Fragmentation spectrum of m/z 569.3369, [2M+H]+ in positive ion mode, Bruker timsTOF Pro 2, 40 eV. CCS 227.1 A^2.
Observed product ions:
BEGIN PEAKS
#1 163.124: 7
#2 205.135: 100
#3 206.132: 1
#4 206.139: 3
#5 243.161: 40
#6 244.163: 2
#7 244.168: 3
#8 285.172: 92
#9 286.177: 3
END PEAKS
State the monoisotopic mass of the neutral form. 284.1637
State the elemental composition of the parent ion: C32H41N8O2+
What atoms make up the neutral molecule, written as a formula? C16H20N4O
Propose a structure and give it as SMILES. CC(=O)N1CC(C)CN(Cc2cc[nH]n2)c2ccccc21
